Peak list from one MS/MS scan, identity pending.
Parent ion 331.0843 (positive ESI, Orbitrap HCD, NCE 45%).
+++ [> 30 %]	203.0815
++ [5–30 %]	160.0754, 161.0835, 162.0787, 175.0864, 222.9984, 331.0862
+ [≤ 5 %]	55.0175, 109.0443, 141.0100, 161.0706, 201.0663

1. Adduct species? [M+H]+
2. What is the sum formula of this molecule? C17H15ClN2O3
3. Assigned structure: O=C(COc1ccc(Cl)cc1)Nc1ccc2c(c1)CCC(=O)N2
